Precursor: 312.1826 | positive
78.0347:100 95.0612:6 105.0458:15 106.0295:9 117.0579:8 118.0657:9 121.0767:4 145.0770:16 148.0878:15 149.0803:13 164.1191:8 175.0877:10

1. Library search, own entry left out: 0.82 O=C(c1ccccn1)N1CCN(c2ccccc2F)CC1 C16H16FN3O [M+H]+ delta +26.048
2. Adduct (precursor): [M+H]+
3. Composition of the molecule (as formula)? C17H21N5O
4. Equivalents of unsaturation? 10
5. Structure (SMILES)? c1ccc(C(=O)N2CCN(c3ccnc(C(C)C)n3)CC2)nc1
6. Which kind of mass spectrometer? Bruker timsTOF Pro 2
7. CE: 60 eV
8. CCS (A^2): 178.5
